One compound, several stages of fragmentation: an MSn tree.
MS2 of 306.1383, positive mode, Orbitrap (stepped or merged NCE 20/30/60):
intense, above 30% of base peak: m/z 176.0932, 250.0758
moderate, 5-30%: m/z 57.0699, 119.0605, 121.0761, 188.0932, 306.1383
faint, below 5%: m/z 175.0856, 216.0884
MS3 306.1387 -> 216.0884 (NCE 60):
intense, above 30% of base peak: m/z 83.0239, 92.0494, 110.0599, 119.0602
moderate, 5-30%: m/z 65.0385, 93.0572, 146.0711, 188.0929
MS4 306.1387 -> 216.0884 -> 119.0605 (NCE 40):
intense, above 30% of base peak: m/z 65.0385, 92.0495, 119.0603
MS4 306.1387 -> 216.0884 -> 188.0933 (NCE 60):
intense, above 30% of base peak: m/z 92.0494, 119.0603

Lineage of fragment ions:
C14H20N5OS+ -(C4H10S)-> C10H10N5O+ -(CO)-> C9H10N5+
{"adduct": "[M+H]+", "formula": "C14H19N5OS", "smiles": "Cc1cccc(-c2nc(NC(=O)CSC(C)(C)C)n[nH]2)n1"}
